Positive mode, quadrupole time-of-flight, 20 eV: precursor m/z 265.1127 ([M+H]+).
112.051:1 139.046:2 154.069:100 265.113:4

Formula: C12H16N4OS
Fragments: 154.069 C8H12NS+
Smiles: CC(C)c1nc(C(C)NC(=O)c2cc[nH]n2)cs1
